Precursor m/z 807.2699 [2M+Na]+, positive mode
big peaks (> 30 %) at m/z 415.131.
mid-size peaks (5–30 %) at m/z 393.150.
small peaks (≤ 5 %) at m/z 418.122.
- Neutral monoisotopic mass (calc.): 392.1406
- Deduce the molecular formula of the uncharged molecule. C19H24N2O5S
- Instrument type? Bruker timsTOF Pro 2
- Energy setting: 20 eV
- Collision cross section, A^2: 265.8
